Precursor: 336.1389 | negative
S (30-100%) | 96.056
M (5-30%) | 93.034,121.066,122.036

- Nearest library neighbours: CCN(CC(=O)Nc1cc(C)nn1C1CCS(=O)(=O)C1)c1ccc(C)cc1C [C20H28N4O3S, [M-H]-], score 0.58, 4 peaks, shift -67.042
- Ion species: [M-H]-
- What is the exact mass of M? 337.1460
- Elemental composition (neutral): C16H23N3O3S
- Interpreted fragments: 122.036 C5H4N3O-; 121.066 C8H9O-; 96.056 C4H6N3-
- If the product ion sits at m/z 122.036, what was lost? C11H18O2S
- Functional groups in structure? amide, sulfone, pyrazole
- Structure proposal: C1(CC(=O)Nc2cc(C)nn2C2CCS(=O)(=O)C2)=CCCCC1
- Instrument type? Bruker timsTOF Pro 2
- Which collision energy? 60 eV
- CCS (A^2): 193.7
